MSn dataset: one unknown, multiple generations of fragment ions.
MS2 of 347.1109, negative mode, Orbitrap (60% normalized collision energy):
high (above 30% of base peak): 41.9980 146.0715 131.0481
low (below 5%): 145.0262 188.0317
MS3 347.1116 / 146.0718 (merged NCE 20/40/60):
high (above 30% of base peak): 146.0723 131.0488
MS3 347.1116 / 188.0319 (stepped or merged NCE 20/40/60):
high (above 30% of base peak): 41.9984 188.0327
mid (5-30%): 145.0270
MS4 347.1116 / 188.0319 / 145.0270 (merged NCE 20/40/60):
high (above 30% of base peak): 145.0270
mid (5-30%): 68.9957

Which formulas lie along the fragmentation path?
C17H14F3N4O-, minus C9H6F3NO gives C8H8N3-
{"adduct": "[M-H]-", "formula": "C17H15F3N4O", "smiles": "c1cc(C(=O)NCCc2nc3cccnc3n2C)ccc1C(F)(F)F", "name": "N-(2-{3-METHYL-3H-IMIDAZO[4,5-B]PYRIDIN-2-YL}ETHYL)-4-(TRIFLUOROMETHYL)BENZAMIDE"}
